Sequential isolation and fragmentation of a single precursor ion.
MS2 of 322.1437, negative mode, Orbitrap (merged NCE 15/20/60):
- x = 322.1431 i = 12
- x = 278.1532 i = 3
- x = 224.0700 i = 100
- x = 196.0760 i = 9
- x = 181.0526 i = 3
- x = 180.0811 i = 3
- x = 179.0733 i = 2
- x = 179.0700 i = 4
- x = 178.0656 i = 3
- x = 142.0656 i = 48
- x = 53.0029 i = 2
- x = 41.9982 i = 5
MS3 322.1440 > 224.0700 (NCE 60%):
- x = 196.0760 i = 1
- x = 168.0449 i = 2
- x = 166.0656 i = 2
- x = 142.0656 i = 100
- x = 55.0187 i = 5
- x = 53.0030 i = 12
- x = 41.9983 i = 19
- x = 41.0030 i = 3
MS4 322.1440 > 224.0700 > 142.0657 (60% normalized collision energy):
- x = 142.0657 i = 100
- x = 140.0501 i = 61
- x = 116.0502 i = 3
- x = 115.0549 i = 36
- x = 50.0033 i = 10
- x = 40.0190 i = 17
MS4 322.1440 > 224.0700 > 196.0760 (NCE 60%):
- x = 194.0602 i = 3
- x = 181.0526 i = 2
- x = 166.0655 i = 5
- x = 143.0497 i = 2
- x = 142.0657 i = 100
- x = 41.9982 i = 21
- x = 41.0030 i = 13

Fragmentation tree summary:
C20H20NO3- -(C6H10O)-> C14H10NO2- -(C4H2O2)-> C10H8N-
C20H20NO3- -(C6H10O)-> C14H10NO2- -(CO)-> C13H10NO-
Question: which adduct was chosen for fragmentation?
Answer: [M-H]-
Question: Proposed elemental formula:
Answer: C20H21NO3
Question: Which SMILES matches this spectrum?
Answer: O=C1CC(C(=O)Nc2cccc3ccccc23)C2(CCCCC2)O1
